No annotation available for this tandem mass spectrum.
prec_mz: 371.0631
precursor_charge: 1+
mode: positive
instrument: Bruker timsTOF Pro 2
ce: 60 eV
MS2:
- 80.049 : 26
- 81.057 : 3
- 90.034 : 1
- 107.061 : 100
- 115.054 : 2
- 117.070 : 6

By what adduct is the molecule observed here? [M+H]+
What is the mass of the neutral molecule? 370.0554
Formula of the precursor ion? C16H17ClFN2O3S+
Can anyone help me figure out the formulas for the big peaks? 107.061 C6H7N2+
Give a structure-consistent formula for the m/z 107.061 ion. C6H7N2+
Neutral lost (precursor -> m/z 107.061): C10H10ClFO3S
Which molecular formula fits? C16H16ClFN2O3S
RDB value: 9
Groups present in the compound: amide; aniline nitrogen; sulfonamide; benzene ring; aryl fluoride; aryl chloride
SMILES: CC(C)C(=O)Nc1ccc(NS(=O)(=O)c2ccc(F)c(Cl)c2)cc1
